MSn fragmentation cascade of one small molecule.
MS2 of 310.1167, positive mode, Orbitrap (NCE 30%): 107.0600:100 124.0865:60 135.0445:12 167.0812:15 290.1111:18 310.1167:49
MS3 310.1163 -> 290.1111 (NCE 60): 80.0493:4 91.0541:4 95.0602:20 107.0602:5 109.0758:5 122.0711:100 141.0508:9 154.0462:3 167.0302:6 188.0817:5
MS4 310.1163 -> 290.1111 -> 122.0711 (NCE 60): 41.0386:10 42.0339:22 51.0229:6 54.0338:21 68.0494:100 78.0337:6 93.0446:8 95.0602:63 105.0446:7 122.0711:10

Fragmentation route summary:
C15H15F3N3O+ -(FH)-> C15H14F2N3O+ -(C9H6F2O)-> C6H8N3+
Question: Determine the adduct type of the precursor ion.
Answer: [M+H]+
Question: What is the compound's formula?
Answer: C15H14F3N3O
Question: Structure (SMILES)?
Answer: O=C(Cc1cccc(C(F)(F)F)c1)N1CCc2nc[nH]c2C1
Question: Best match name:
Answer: 1-{1H,4H,5H,6H,7H-IMIDAZO[4,5-C]PYRIDIN-5-YL}-2-[3-(TRIFLUOROMETHYL)PHENYL]ETHAN-1-ONE
